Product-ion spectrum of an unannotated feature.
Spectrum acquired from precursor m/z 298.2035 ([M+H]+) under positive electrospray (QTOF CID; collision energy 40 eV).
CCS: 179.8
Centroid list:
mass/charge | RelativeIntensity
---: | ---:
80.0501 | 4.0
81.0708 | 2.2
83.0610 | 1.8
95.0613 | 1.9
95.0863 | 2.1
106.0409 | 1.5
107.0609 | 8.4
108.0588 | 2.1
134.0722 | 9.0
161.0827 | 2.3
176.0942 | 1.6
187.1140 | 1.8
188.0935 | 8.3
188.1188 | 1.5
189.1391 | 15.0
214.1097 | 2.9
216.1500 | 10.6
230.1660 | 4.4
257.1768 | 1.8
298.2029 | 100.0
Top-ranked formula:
C17H23N5
Present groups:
aniline nitrogen; piperidine; imidazole
Structure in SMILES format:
Cc1nccn1-c1cncc(N2CCC3(CCCC3)CC2)n1
